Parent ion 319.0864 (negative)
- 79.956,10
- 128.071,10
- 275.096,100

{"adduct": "[M-H]-", "candidate_formulas": "C12H18FN2O5P (-0.2 ppm), C16H17ClN2O3 (+2.8 ppm), C14H13F5N2O (-3.5 ppm), C13H21Cl2F3O (+4.8 ppm), C11H14F6N2O2 (-7.1 ppm); 75 CHNOPSFCl formulas within 10 ppm", "formula": "C16H17ClN2O3", "fragments": "275.096 C15H16ClN2O-", "smiles": "C(C)(c1ccc(Cl)cc1)N(Cc1nc(C(=O)O)co1)C1CC1", "instrument": "Bruker timsTOF Pro 2", "collision_energy": "stepped 20/40/60 eV", "ccs": "201.5"}
